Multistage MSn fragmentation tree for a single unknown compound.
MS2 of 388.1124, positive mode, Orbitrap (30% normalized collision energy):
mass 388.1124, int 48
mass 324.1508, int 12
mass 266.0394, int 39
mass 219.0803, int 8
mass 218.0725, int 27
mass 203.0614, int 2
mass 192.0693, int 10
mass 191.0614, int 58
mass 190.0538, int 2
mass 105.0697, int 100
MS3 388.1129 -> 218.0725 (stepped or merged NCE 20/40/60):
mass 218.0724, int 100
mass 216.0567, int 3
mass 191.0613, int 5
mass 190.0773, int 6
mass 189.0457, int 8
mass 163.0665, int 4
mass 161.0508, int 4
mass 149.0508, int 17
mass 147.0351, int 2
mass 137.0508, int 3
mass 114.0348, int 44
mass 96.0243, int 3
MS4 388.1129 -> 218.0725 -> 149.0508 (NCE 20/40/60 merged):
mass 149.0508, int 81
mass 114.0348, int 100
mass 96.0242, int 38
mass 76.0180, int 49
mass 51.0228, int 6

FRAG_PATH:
C19H19FN3O3S+ -(C8H10O2S)-> C11H9FN3O+ -(C3H3NO)-> C8H6FN2+
{"adduct": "[M+H]+", "formula": "C19H18FN3O3S", "smiles": "Cc1cccc(CS(=O)(=O)N2CCc3nc4ccc(F)cn4c(=O)c3C2)c1"}
